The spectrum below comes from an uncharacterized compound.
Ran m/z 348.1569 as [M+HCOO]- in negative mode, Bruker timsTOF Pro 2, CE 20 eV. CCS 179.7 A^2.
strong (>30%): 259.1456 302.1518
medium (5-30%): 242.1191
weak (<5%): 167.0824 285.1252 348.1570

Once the [M+HCOO]- adduct is accounted for, M = 348.1569 - 44.9982 = 303.1587 Da.
Taking C16H21N3O3 from the 20 candidates at 10 ppm (+1.3 ppm error, RDBE 8).
Observed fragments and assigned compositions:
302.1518 C16H20N3O3-, loss of formic acid from the adduct (CH2O2)
259.1456 C15H19N2O2-, loss of C2H3NO3
242.1191 C15H16NO2-, loss of C2H6N2O3
Cleaved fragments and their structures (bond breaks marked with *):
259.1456 *NC(Cc1ccccc1)C(=O)NC1CC2CCC1O2
242.1191 *C(Cc1ccccc1)C(=O)NC1CC2CCC1O2
Pretty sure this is 2-(carbamoylamino)-N-{7-oxabicyclo[2.2.1]heptan-2-yl}-3-phenylpropanamide, C16H21N3O3, SMILES NC(=O)NC(Cc1ccccc1)C(=O)NC1CC2CCC1O2.
